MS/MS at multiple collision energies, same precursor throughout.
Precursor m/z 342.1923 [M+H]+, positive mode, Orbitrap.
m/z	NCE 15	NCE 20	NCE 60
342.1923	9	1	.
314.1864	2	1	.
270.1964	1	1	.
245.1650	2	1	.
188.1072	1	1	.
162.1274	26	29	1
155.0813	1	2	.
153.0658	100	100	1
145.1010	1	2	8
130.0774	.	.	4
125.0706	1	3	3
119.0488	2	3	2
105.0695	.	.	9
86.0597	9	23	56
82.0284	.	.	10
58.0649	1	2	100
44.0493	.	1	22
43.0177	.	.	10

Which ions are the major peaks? 162.1274 C11H16N+, 86.0597 C4H8NO+, 58.0649 C3H8N+, 44.0493 C2H6N+
Molecular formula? C18H23N5O2
Report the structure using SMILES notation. Cc1ccccc1C1CCN(C(=O)c2cn(CC(=O)N(C)C)nn2)C1
